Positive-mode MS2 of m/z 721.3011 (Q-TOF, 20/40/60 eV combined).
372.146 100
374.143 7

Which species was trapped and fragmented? [2M+Na]+. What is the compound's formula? C18H24ClN3O2.
